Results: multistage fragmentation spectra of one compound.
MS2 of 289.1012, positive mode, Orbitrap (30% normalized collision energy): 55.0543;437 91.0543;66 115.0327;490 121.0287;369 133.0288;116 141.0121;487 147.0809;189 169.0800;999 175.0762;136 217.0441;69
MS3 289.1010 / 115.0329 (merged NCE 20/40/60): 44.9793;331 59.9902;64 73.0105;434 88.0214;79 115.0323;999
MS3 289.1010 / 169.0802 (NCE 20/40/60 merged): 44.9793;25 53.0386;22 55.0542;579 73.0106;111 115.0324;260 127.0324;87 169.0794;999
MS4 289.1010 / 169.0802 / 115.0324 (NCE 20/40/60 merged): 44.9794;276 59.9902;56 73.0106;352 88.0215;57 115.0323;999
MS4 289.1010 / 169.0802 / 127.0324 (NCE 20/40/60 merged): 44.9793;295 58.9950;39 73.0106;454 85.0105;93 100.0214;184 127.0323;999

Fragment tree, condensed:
C15H17N2O2S+, minus C11H10O2 gives C4H7N2S+
1. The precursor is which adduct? [M+H]+
2. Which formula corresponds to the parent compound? C15H16N2O2S
3. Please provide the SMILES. Cc1cnc(NC(=O)c2ccccc2OCC2CC2)s1
